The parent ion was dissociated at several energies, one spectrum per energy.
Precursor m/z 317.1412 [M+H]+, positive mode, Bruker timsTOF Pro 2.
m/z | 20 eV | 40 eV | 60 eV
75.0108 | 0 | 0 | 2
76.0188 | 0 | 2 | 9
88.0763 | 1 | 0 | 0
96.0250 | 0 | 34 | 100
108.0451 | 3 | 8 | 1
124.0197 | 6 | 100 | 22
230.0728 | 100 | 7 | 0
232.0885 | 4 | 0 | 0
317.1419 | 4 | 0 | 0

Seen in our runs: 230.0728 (C12H9FN3O+) tops the low-energy scan, 96.0250 (C5H3FN+) tops the high-energy scan.
fragments: 230.0728 C12H9FN3O+; 124.0197 C6H3FNO+; 96.0250 C5H3FN+
formula: C16H17FN4O2
smiles: O=C(Nc1ccc(CN2CCOCC2)cn1)c1cncc(F)c1
